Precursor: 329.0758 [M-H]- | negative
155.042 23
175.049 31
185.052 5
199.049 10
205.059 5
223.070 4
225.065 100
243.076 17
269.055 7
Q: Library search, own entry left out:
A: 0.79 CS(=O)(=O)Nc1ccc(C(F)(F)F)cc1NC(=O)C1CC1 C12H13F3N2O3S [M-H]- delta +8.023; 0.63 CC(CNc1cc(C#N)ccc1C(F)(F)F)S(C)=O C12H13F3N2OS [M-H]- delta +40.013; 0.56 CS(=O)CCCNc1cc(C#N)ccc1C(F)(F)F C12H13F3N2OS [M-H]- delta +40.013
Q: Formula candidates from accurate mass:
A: C14H13F3N2O4 (+1.0 ppm), C11H18Cl2F2N4O (+1.5 ppm), C18H19O2PS (-3.8 ppm), C14H16F2N2O3S (-5.7 ppm); 85 CHNOPSFCl formulas within 10 ppm
Q: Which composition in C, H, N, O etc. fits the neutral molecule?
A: C14H13F3N2O4
Q: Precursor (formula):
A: C14H12F3N2O4-
Q: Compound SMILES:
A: CC(=O)Nc1ccc(C(F)(F)F)cc1NC(=O)C1CC1C(=O)O
Q: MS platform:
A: Bruker timsTOF Pro 2
Q: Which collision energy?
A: 40 eV
Q: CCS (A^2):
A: 166.3
